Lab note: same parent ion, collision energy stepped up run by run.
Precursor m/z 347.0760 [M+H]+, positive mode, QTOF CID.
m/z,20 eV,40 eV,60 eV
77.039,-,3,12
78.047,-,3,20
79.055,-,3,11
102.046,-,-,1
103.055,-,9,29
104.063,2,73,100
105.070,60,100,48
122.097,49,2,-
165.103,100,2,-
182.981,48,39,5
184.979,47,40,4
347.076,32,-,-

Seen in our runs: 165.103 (C9H13N2O+) tops the low-energy scan, 104.063 (C8H8+) tops the high-energy scan.
Fragmentation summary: 182.981 C8H8Br+, 165.103 C9H13N2O+, 122.097 C8H12N+, 105.070 C8H9+, 104.063 C8H8+, 103.055 C8H7+, 79.055 C6H7+, 78.047 C6H6+
Elemental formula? C17H19BrN2O
SMILES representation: CC(NC(=O)NCCc1ccccc1)c1ccc(Br)cc1
